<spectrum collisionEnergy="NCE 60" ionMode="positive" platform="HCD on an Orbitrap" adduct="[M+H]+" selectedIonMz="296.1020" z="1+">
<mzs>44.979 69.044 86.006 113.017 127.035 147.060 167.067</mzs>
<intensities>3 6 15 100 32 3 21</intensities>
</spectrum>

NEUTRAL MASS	295.0955
FORMULA	C14H15F2N3S
GROUPS	primary amine, benzene ring, imidazole, aryl fluoride
NAME	Nepicastat
SMILES	NCc1c[nH]c(=S)n1C1CCc2c(F)cc(F)cc2C1
